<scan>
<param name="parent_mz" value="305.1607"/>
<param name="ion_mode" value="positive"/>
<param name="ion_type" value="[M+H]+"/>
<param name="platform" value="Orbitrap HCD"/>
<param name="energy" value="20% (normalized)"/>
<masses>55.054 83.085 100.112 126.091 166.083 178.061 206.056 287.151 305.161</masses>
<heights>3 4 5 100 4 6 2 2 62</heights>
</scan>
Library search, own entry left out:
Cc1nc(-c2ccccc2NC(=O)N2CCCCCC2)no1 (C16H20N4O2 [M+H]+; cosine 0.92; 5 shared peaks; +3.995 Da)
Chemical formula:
C15H20N4O3
Connectivity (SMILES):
CC1CCN(C(=O)C(=O)N2CCc3c(nc[nH]c3=O)C2)CC1
